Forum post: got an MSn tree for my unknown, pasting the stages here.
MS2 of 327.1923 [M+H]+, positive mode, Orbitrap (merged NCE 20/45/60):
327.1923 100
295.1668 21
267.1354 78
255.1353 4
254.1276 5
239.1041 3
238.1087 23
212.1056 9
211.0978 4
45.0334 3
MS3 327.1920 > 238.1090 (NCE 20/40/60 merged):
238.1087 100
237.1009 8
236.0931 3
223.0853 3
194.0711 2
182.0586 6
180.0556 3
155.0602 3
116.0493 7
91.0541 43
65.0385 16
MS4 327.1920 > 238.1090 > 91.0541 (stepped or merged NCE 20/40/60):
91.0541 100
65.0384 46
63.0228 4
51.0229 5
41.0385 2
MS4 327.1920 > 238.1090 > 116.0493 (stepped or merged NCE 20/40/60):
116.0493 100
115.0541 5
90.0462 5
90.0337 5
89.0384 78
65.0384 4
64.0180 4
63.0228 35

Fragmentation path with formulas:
C17H23N6O+ -(C4H11NO)-> C13H12N5+ -(C6H5N5)-> C7H7+
1. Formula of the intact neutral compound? C17H22N6O
2. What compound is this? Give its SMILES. COCCCNc1nc(Nc2ccccc2C)c2cnn(C)c2n1
